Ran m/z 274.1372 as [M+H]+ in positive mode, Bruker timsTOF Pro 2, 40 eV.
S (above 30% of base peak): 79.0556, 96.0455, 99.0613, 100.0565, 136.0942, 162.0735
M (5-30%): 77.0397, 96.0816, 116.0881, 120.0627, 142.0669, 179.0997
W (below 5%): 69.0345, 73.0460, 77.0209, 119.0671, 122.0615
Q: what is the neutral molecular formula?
C12H17F2N3O2
Precursor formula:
C12H18F2N3O2+
Note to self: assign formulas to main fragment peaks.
179.0997 C7H13F2N2O+, 162.0735 C7H10F2NO+, 136.0942 C6H12F2N+, 100.0565 C5H7FN+, 99.0613 C6H8F+
Compute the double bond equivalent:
5
Annotation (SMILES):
Cc1ocnc1CNC(=O)N1CCC(C(F)F)CC1
